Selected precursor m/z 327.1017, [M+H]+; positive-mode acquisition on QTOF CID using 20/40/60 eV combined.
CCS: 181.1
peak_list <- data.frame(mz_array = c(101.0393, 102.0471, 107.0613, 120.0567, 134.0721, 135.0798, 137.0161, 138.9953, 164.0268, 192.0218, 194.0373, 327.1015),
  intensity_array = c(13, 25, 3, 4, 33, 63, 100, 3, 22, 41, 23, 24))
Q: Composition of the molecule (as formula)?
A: C17H15ClN4O
Q: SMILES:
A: Clc1ccc(-c2nc(CN3CCc4cncnc4C3)co2)cc1
